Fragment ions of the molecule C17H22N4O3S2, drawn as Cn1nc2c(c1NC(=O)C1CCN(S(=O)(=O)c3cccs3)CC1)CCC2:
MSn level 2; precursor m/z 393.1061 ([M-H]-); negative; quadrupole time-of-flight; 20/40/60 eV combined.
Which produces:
77.966 : 21 NO2S-, 82.997 : 12 C4H3S-, 136.088 : 5 C7H10N3-, 146.958 : 10 C4H3O2S2-, 161.969 : 89 C4H4NO2S2-, 393.107 : 100 C17H21N4O3S2-
Ion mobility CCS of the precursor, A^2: 187.2
